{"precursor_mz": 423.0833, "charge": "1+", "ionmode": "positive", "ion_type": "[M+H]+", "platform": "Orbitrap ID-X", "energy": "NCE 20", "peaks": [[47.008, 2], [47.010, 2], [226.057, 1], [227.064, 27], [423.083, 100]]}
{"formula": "C22H18N2O3S2", "smiles": "Cc1ccc(S(=O)(=O)CC(=O)Nc2nc(-c3ccc4ccccc4c3)cs2)cc1"}
